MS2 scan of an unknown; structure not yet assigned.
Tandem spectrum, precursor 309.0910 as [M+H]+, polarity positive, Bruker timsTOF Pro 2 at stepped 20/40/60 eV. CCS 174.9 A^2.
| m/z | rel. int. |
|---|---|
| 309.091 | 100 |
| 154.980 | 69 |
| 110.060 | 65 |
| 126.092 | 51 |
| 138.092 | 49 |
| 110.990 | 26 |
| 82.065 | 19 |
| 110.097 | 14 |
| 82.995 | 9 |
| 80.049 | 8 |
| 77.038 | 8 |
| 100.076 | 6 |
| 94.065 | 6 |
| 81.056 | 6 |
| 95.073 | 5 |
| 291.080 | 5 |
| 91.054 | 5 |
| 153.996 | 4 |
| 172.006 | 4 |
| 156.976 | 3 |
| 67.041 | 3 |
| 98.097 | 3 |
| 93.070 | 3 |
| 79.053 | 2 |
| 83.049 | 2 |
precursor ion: C14H17N2O4S+
formula: C14H16N2O4S
groups: carboxylic acid; amide; thiophene
smiles: CCc1noc(CC)c1CNC(=O)c1ccc(C(=O)O)s1
